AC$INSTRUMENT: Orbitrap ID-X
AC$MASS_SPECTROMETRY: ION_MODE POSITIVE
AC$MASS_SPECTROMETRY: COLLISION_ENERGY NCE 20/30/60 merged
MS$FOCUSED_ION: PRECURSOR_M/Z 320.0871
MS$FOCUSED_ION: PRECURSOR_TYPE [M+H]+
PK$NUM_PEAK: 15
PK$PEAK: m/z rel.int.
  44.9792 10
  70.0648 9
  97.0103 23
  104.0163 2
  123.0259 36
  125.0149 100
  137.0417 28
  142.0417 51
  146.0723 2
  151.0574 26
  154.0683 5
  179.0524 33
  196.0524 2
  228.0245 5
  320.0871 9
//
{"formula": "C17H18ClNOS", "smiles": "Cc1ccc(SCCC(=O)NCc2ccccc2Cl)cc1"}
